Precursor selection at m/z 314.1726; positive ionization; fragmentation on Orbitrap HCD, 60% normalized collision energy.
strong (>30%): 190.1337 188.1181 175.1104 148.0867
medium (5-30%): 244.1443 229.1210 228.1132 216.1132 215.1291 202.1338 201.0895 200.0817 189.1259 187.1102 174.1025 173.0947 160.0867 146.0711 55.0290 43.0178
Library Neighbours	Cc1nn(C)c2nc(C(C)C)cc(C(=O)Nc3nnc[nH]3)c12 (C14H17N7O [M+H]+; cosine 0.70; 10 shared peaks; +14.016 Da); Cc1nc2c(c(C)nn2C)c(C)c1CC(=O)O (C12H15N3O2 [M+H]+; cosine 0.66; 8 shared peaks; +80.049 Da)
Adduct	[M+H]+
Neutral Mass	313.1651
Formula	C15H19N7O
Rdbe	10
Smiles	O=C(CCn1cnnn1)Nc1ccc2c(c1)nc(C(C)C)n2C
